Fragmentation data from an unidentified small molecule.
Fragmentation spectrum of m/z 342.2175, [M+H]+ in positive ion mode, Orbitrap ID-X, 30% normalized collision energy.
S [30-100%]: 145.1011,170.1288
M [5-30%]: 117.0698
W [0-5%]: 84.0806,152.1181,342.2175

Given [M+H]+, one obtains M = 342.2175 - 1.0073 = 341.2102 Da.
Searched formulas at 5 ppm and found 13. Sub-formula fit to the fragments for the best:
C20H27N3O2 -0.3 ppm, 100%
C10H25F2N9O2 +0.9 ppm, 90%
C15H28ClN7 +2.2 ppm, 74%
C17H28FN3O3 -3.7 ppm, 100%
C13H24FN9O +4.2 ppm, 100%
Tied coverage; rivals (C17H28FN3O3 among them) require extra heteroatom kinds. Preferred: C20H27N3O2, -0.3 ppm, RDBE 9.
So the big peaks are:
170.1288 C8H16N3O+, loss of C12H12O
145.1011 C11H13+, loss of C9H15N3O2
117.0698 C9H9+, loss of C11H19N3O2
Substructures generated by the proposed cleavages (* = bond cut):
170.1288 *N1CCCC(N2CCNC2=O)C1
145.1011 *C1(c2ccccc2C)CCC1
Correct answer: Cc1ccccc1C1(C(=O)N2CCCC(N3CCNC3=O)C2)CCC1 with formula C20H27N3O2
